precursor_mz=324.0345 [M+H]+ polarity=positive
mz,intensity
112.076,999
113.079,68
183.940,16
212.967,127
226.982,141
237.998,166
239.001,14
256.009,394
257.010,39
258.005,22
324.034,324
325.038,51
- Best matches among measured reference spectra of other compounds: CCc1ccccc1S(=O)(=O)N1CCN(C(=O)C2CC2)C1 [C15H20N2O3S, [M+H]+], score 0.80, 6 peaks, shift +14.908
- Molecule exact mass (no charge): 323.0269
- What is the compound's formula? C13H14BrN3O2
- SMILES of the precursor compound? O=C(c1ncccc1Br)N1CCN(C(=O)C2CC2)C1
- MS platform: Bruker timsTOF Pro 2
- Energy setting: 20 eV
- CCS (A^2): 158.7
